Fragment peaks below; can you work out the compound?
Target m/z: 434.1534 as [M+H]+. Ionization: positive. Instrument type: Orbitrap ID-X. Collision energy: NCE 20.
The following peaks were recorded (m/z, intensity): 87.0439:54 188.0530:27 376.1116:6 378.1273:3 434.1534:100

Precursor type [M+H]+; M(neutral) = 434.1534 - 1.0073 = 433.1461 Da.
97 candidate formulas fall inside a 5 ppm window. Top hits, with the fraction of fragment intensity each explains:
C18H22F3N3O6 +0.1 ppm, 100%
C24H23N3O3S +0.3 ppm, 100%
C16H19N9O6 +0.7 ppm, 100%
C16H27N5O5S2 +1.8 ppm, 100%
NOTE: C24H23N3O3S and C16H19N9O6 tie on coverage -> reporting C24H23N3O3S (+0.3 ppm, RDBE 15)
What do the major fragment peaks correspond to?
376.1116 C21H18N3O2S+, loss of C3H6O
188.0530 C11H10NS+, loss of C13H14N2O3
87.0439 C4H7O2+, loss of C20H17N3OS
Q: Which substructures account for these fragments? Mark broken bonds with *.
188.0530 *Cc1nc(-c2ccc(C)cc2)cs1
87.0439 *C1OCCCO1
Result: PHT-7.3 | C24H23N3O3S | Cc1ccc(-c2csc(Cn3nc(CC4OCCCO4)c4ccccc4c3=O)n2)cc1
